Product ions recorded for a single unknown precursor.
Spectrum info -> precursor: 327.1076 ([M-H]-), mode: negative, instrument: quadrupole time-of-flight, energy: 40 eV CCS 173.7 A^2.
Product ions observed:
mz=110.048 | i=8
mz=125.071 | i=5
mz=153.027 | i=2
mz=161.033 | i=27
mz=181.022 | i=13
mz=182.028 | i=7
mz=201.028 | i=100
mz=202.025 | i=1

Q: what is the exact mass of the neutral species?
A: 328.1147
Q: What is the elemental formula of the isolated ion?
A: C14H14F3N4O2-
Q: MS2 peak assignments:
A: 201.028 C8H4F3N2O-; 181.022 C8H3F2N2O-; 161.033 C6H4F3N2-; 125.071 C6H9N2O-; 110.048 C5H6N2O-
Q: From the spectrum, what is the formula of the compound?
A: C14H15F3N4O2
Q: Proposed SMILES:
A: Cc1nn(C)c(C)c1OCC(=O)Nc1cc(C(F)(F)F)ccn1
